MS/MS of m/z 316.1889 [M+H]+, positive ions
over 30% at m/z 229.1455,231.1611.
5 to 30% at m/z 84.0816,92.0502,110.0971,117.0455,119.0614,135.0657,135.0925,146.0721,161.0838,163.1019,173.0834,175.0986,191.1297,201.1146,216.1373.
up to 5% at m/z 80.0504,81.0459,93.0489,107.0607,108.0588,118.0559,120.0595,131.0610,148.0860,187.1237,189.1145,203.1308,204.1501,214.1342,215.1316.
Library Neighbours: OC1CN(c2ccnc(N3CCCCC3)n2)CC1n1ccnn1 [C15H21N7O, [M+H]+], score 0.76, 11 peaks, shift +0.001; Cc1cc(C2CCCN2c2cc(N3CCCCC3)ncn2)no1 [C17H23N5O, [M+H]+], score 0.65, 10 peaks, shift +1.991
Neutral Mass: 315.1808
Candidate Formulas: C17H24F3NO (+2.0 ppm), C15H21N7O (+2.7 ppm), C10H21F4N7 (+6.9 ppm), C12H27F2N3O2S (+7.7 ppm), C12H25N7OS (-8.0 ppm); 22 CHNOPSFCl formulas within 10 ppm
Formula: C15H21N7O
Fragments: 231.1611 C13H19N4+; 229.1455 C13H17N4+; 201.1146 C11H13N4+; 191.1297 C10H15N4+; 175.0986 C9H11N4+
Diagnostic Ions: 84.0816 = tetrahydropyridinium (piperidine type)
Smiles: OC1CN(c2cc(N3CCCCC3)ncn2)CC1n1ccnn1
Instrument: Bruker timsTOF Pro 2
Collision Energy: 60 eV
Ccs: 178.2
